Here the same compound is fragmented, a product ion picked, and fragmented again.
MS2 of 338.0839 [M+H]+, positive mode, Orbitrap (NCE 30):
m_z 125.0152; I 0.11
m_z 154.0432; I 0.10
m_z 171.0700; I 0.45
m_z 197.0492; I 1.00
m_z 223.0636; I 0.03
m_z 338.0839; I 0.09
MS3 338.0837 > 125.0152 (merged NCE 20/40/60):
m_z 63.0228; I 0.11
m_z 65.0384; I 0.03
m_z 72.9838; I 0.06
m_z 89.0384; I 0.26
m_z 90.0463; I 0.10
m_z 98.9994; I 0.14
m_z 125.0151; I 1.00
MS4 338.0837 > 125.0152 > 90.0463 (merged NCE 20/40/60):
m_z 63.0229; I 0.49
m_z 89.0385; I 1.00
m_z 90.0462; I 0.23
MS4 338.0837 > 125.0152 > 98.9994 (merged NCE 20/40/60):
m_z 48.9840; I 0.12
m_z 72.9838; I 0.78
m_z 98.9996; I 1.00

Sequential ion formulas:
C14H17ClN5OS+ -(C7H11N5OS)-> C7H6Cl+ -(Cl)-> C7H6+
C14H17ClN5OS+ -(C7H11N5OS)-> C7H6Cl+ -(C2H2)-> C5H4Cl+
1. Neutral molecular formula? C14H16ClN5OS
2. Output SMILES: C1C(NC(=O)NCc2ccc(Cl)cc2)CN1c1nnc(C)s1
